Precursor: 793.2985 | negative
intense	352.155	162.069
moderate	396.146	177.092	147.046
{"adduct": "[2M-H]-", "formula": "C22H23NO6", "fragments": "396.146 C22H22NO6-; 352.155 C21H22NO4-; 177.092 C11H13O2-; 162.069 C10H10O2-; 147.046 C9H7O2-", "groups": "carboxylic acid; amide; methoxy; benzene ring", "smiles": "COc1cc2c(cc1OC)C(CC(=O)O)N(C(=O)c1ccc3c(c1)CCO3)CC2", "instrument": "Bruker timsTOF Pro 2", "collision_energy": "60 eV", "ccs": "268.1"}
